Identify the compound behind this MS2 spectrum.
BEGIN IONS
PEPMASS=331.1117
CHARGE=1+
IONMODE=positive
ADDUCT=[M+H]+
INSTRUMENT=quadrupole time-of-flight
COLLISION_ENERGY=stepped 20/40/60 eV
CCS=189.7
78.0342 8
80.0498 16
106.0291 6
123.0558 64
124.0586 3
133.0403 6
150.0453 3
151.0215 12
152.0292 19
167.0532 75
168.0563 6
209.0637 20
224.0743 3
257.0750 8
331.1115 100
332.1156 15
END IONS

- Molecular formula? C17H18N2O3S
- Which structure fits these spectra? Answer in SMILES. COC(=O)CC(NC(=O)c1cccnc1)c1ccc(SC)cc1
- Record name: methyl 3-[4-(methylsulfanyl)phenyl]-3-[(pyridin-3-yl)formamido]propanoate
